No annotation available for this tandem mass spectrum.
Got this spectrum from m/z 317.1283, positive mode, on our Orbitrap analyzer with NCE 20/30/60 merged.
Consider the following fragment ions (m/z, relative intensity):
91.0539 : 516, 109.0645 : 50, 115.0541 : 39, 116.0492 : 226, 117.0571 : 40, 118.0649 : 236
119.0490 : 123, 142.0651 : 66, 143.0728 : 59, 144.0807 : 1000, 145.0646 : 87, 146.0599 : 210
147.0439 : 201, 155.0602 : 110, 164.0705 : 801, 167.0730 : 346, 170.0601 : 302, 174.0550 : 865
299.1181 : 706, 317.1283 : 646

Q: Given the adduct [M+H]+, what is the neutral mass? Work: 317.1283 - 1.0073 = 316.1210 Da.
At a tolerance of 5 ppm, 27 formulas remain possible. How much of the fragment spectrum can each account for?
C20H16N2O2 -0.5 ppm, 100%
C10H14F2N8O2 +0.8 ppm, 86%
C11H18FN6O2P -0.8 ppm, 98%
C12H18ClFN6O -1.4 ppm, 94%
C17H17FN2O3 -4.1 ppm, 100%
Parsimony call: C20H16N2O2 (-0.5 ppm, RDBE 14) beats C17H17FN2O3, which covers the fragments equally but needs more heteroatom kinds.
Fragment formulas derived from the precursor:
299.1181 C20H15N2O+, loss of water (H2O)
174.0550 C10H8NO2+, loss of C10H9N
170.0601 C11H8NO+, loss of C9H9NO
167.0730 C12H9N+, loss of C8H8NO2
155.0602 C10H7N2+, loss of C10H10O2
146.0599 C9H8NO+, loss of C11H9NO
144.0807 C10H10N+, loss of C10H7NO2
118.0649 C8H8N+, loss of C12H9NO2
116.0492 C8H6N+, loss of C12H11NO2
Explained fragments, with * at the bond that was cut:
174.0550 *C(=O)Cc1noc2ccc(C)cc12
170.0601 *C(=O)Nc1ccc2ccccc2c1
146.0599 *Cc1noc2ccc(C)cc12
144.0807 *Nc1ccc2ccccc2c1
The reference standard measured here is 2-(5-methyl-1,2-benzisoxazol-3-yl)-N-(2-naphthyl)acetamide, C20H16N2O2, Cc1ccc2onc(CC(=O)Nc3ccc4ccccc4c3)c2c1.
